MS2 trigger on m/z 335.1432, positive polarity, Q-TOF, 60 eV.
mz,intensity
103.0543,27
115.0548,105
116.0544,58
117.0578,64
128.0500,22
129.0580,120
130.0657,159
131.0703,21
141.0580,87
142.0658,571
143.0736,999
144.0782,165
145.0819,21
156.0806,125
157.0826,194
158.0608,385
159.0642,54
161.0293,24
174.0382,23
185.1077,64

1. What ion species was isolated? [M+H]+
2. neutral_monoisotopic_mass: 334.1351
3. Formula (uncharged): C17H22N2O3S
4. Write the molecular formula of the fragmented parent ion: C17H23N2O3S+
5. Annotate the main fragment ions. 143.0736 C10H9N+; 142.0658 C10H8N+; 130.0657 C9H8N+; 129.0580 C9H7N+; 116.0544 C5H10NS+
6. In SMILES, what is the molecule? CCC1(C)COCCN1S(=O)(=O)c1c(C)ccc2ncccc12
